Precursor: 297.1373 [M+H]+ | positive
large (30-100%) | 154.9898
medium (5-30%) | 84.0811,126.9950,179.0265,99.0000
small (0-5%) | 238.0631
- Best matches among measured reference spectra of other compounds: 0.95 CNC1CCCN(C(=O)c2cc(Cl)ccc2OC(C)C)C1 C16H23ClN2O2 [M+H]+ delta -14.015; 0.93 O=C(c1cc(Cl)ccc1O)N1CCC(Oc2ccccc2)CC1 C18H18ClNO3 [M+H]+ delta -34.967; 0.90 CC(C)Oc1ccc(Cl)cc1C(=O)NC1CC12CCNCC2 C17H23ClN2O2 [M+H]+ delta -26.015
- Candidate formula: C15H21ClN2O2
- Predicted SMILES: CC(C)Oc1ccc(Cl)cc1C(=O)N1CCCC(N)C1
- Instrument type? Bruker timsTOF Pro 2
- CE: 40 eV
- Collision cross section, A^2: 170.7
